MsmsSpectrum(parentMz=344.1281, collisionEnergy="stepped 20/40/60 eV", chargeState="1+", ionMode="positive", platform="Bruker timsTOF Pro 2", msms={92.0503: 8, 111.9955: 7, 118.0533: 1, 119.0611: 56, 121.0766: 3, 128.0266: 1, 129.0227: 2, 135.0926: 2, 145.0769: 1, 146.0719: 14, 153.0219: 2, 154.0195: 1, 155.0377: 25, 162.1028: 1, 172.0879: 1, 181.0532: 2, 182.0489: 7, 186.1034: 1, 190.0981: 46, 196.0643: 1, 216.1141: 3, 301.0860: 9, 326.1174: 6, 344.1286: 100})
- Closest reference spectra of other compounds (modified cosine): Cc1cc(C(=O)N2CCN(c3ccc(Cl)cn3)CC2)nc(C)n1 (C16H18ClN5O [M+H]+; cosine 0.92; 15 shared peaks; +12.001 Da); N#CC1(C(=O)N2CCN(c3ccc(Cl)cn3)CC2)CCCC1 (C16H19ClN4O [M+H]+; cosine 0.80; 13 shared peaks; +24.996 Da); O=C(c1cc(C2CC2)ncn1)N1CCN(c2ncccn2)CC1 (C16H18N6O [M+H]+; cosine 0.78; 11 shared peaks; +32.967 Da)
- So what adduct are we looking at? [M+H]+
- Exact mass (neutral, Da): 343.1200
- Which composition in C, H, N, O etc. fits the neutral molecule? C17H18ClN5O
- 2D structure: O=C(c1ccnc(C2CC2)n1)N1CCN(c2ccc(Cl)cn2)CC1
